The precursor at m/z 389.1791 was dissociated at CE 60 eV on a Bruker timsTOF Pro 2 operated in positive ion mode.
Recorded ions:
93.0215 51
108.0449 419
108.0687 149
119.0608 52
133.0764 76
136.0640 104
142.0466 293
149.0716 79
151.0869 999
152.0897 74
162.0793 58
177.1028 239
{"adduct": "[M+H]+", "formula": "C20H22F2N4O2", "smiles": "COc1ccnc(N2CCN(C3CCN(c4c(F)cccc4F)C3=O)CC2)c1"}
